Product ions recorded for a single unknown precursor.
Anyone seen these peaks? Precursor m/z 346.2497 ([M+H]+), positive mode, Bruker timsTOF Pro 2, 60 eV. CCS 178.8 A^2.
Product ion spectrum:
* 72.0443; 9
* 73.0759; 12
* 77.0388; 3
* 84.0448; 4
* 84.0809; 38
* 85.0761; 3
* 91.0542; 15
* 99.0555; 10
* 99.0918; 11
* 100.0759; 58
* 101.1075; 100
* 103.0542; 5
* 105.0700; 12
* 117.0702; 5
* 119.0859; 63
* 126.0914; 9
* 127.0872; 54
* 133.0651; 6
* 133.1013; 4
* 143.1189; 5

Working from [M+H]+: M = 346.2497 - 1.0073 = 345.2424 Da.
At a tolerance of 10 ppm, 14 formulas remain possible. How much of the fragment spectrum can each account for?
C17H32FN3O3 -1.0 ppm, 74%
C20H31N3O2 +2.3 ppm, 100%
C13H28FN9O +6.8 ppm, 96%
Fragments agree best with C20H31N3O2, which has 7 rings plus double bonds and a +2.3 ppm error.
What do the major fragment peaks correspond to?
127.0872 C6H11N2O+, loss of C14H21NO
105.0700 C8H9+, loss of C12H23N3O2
101.1075 C5H13N2+, loss of C15H19NO2
100.0759 C5H10NO+, loss of C15H22N2O
91.0542 C7H7+, loss of C13H25N3O2
84.0809 C5H10N+, loss of C15H22N2O2
73.0759 C3H9N2+, loss of C17H23NO2
Which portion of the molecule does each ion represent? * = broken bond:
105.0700 *c1ccc(C)cc1C
101.1075 *N1CCCN(*)CC1
We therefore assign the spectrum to c1cc(C)cc(C)c1C(C)(C)CNC(=O)N1CCCN(C(C)=O)CC1, a compound of formula C20H31N3O2.
